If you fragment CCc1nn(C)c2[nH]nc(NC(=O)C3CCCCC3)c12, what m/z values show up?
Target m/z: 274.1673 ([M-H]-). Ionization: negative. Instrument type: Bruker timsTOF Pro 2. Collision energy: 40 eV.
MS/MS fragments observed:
HIGH (> 30 %): 134.0601; 149.0835. MID (5–30 %): 119.0367. LOW (≤ 5 %): 147.0684.
